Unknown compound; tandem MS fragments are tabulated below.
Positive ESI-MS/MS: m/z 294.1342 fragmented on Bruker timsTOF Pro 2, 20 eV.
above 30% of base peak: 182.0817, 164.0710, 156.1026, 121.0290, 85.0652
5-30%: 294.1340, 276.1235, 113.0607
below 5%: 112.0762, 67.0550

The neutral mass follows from [M+H]+ as 294.1342 - 1.0073 = 293.1269 Da.
Only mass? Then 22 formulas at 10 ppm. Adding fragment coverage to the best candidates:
C15H19NO5 +2.0 ppm, 100%
C13H16FN5O2 -6.4 ppm, 97%
C6H18F3N7OS +8.0 ppm, 95%
Formula C15H19NO5 matches the most product ion signal (+2.0 ppm, 7 rings plus double bonds).
Diagnostic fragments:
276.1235 C15H18NO4+, loss of water (H2O)
182.0817 C9H12NO3+, loss of C6H8O2
164.0710 C9H10NO2+, loss of C6H10O3
156.1026 C8H14NO2+, loss of C7H6O3
121.0290 C7H5O2+, loss of C8H15NO3
113.0607 C6H9O2+, loss of C9H11NO3
85.0652 C5H9O+, loss of C10H11NO4
ID: O=C(O)c1ccc(OCCNC(=O)C2CCOCC2)cc1  FORMULA: C15H19NO5
